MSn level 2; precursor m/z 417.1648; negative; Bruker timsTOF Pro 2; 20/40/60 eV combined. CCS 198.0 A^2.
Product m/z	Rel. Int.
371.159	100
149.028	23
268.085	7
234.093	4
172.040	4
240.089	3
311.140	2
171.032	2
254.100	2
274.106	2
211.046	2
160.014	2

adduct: [M+HCOO]-
candidate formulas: C20H27ClF2O2 (-0.4 ppm), C18H23F3N2O3 (+1.4 ppm), C15H24N4O7 (+5.6 ppm); 80 CHNOPSFCl formulas within 10 ppm
formula: C18H23F3N2O3
groups: amide; lactam; benzene ring; trifluoromethyl
smiles: O=C(CC1CCCC(=O)N1)NCc1ccc(OC(C)C)cc1C(F)(F)F
name: 2-(6-oxopiperidin-2-yl)-N-{[4-(propan-2-yloxy)-2-(trifluoromethyl)phenyl]methyl}acetamide
